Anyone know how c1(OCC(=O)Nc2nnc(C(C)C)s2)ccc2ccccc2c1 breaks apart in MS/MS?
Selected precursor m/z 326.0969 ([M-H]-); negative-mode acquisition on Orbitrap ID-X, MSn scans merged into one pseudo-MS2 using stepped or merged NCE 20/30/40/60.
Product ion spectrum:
m/z: 41.0143 41.9984 115.0554 132.0566 143.0500 167.0613 174.0669 225.0664 268.0909 326.0967
Height: 5 13 23 3 100 61 5 18 30 34
annotation: - [CNO-] [C9H7-] - [C10H7O-] - - - [C15H14N3S-] [C17H16N3O2S-]
